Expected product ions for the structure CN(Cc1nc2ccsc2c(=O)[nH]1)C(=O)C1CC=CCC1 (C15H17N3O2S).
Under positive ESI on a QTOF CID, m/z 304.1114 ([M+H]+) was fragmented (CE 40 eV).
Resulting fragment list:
196.0545[27] = C8H10N3OS+ / 165.0123[5] = C7H5N2OS+ / 153.0126[100] = C6H5N2OS+ / 138.0012[2] / 81.0700[56] = C6H9+ /
79.0545[16] = C6H7+ / 77.0379[2] = C6H5+
